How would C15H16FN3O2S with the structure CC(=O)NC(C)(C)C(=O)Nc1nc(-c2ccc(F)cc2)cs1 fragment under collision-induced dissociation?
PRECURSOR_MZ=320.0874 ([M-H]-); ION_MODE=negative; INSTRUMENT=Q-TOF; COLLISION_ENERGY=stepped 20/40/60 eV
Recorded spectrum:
71.991	2
191.008	2
192.016	11
193.025	100
244.089	10
278.077	15
320.087	61
CCS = 179.3
